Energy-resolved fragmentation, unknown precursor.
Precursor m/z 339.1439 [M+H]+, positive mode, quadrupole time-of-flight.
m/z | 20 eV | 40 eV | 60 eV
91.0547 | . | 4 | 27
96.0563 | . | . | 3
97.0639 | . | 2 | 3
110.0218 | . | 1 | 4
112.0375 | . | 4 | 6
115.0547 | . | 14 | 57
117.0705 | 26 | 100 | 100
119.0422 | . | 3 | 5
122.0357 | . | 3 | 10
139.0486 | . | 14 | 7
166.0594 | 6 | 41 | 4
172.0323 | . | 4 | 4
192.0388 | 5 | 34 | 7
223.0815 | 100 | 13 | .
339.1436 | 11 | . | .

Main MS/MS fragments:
223.0815 C7H10F3N4O+, 192.0388 C6H5F3N3O+, 166.0594 C5H7F3N3+, 115.0547 C9H7+, 91.0547 C7H7+
Which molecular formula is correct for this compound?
C16H17F3N4O
Which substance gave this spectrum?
3-(2,3-dihydro-1H-inden-1-yl)-3-methyl-1-[1-(2,2,2-trifluoroethyl)-1H-pyrazol-4-yl]urea
Annotation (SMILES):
CN(C(=O)Nc1cnn(CC(F)(F)F)c1)C1CCc2ccccc21
